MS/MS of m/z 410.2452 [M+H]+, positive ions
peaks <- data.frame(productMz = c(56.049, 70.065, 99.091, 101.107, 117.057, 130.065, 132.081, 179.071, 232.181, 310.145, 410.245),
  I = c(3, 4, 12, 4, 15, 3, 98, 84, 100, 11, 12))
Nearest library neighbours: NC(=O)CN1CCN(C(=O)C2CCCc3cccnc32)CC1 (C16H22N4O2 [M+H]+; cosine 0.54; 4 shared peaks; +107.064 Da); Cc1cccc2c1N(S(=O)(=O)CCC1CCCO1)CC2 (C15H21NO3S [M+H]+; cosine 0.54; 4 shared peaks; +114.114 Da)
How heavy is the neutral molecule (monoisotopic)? 409.2365
Neutral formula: C24H31N3O3
Main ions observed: 232.181 C14H22N3+, 179.071 C10H11O3+, 132.081 C9H10N+, 117.057 C8H7N+, 101.107 C5H13N2+, 99.091 C5H11N2+, 70.065 C4H8N+
So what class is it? Benzene and substituted derivatives / Benzoic acids and derivatives
Functional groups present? amide; phenol; tertiary amine; benzene ring; piperazine
Compound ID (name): Onalespib
Give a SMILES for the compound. CC(C)c1cc(C(=O)N2Cc3ccc(CN4CCN(C)CC4)cc3C2)c(O)cc1O
Instrument: Orbitrap ID-X
Collision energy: stepped or merged NCE 20/30/60
